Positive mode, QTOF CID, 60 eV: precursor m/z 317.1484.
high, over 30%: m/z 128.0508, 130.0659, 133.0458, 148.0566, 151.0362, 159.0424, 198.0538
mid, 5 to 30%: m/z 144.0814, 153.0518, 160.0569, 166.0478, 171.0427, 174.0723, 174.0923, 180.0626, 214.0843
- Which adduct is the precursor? [M+H]+
- Determine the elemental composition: C15H19F3N2O2
- Identify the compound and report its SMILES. CCNC(=O)CN1CCOC(c2ccccc2C(F)(F)F)C1
